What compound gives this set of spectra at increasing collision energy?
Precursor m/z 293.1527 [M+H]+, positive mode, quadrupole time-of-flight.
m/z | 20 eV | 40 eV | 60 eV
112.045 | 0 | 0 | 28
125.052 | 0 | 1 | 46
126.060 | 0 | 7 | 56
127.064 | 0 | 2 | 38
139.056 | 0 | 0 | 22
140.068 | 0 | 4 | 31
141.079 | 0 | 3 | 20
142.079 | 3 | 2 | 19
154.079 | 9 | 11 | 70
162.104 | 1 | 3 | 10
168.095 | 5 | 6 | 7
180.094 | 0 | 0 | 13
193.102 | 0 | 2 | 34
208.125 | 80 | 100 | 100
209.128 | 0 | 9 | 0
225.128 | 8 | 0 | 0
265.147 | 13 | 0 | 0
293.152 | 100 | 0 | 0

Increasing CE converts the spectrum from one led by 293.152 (C13H18FN6O+) to one led by 208.125 (C11H15FN3+).
Assign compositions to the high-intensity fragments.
208.125 C11H15FN3+; 180.094 C9H11FN3+; 154.079 C7H9FN3+; 142.079 C6H9FN3+; 141.079 C5H9N4O+; 126.060 C6H7FN2+; 125.052 C6H6FN2+; 112.045 C5H5FN2+
What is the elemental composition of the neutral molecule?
C13H17FN6O
What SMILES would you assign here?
C1CC(O)(Cn2ccnn2)CN1c1ncnc(CC)c1F
